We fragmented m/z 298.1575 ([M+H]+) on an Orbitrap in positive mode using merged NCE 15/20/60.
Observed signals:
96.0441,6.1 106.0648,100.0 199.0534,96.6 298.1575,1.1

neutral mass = 297.1511
precursor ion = C14H24N3O2S+
fragments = 199.0534 C8H11N2O2S+; 106.0648 C7H8N+
formula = C14H23N3O2S
rdbe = 5
groups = sulfonamide; pyridine; piperidine
smiles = CC1CCN(S(=O)(=O)N(C)C(C)c2ccccn2)CC1
